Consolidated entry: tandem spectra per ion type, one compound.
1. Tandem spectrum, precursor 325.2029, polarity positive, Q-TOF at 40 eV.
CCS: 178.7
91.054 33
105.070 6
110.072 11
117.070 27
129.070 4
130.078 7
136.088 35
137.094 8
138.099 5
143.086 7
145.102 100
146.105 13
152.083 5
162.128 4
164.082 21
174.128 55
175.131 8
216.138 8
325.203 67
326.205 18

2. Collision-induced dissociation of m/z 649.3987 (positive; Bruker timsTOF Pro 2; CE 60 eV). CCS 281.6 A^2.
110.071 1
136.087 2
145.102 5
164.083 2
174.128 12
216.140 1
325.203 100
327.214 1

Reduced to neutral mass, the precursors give 324.1956 from 325.2029 as [M+H]+, 324.1957 from 649.3987 as [2M+H]+.
Formula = C19H24N4O
Fragments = from the [M+H]+ precursor, 174.128 C12H16N+; 145.102 C11H13+; 136.088 C7H10N3+; 117.070 C9H9+; 91.054 C7H7+
Smiles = Cc1nnc2n1CC(C(=O)N1CC(C)CC1c1ccccc1)CC2
